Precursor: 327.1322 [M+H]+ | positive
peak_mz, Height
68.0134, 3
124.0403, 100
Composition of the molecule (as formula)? C16H17F3N2O2
Formula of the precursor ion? C16H18F3N2O2+
Annotation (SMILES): CCc1ocnc1C(=O)N(c1cccc(C(F)(F)F)c1)C(C)C
What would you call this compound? 5-ethyl-N-(propan-2-yl)-N-[3-(trifluoromethyl)phenyl]-1,3-oxazole-4-carboxamide
MS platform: Bruker timsTOF Pro 2
Which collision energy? 40 eV
Collision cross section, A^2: 165.4
